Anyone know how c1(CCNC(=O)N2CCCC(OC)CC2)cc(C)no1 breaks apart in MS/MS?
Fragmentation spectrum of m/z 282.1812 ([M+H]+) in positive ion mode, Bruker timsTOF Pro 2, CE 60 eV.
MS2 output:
# INTENSE, above 30% of base peak
79.055 [C6H7+],81.071 [C6H9+],82.029 [C4H4NO+],98.097 [C6H12N+],110.061 [C6H8NO+]
# MODERATE, 5-30%
70.067 [C4H8N+],77.040 [C6H5+],80.050 [C5H6N+],82.066 [C5H8N+],84.082 [C5H10N+],94.031 [C5H4NO+],96.046 [C5H6NO+],96.082 [C6H10N+],102.056
# FAINT, below 5%
106.065 [C7H8N+],111.082 [C7H11O+],126.054 [C6H8NO2+]
